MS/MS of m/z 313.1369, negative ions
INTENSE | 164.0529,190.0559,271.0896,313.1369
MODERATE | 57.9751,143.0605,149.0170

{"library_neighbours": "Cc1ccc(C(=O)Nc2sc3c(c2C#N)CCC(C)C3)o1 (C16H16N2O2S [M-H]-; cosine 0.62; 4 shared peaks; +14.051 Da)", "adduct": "[M-H]-", "formula": "C18H22N2OS", "smiles": "CC1CCc2c(sc(NC(=O)C3CC4CCC3C4)c2C#N)C1", "instrument": "Orbitrap ID-X", "collision_energy": "NCE 60"}
